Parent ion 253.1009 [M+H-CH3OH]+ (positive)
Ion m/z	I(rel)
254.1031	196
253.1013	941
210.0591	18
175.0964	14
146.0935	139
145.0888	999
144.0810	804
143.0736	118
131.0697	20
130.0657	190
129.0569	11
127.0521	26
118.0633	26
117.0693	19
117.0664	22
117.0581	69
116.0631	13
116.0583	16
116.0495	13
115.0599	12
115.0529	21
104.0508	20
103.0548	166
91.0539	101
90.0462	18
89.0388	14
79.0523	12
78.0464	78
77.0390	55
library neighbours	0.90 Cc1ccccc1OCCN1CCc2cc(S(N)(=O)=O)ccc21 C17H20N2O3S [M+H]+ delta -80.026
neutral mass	284.1195
formula	C13H20N2O3S
smiles	COCCN1CCc2ccc(S(=O)(=O)N(C)C)cc21
instrument	Bruker timsTOF Pro 2
collision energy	20/40/60 eV combined
ccs	159.6
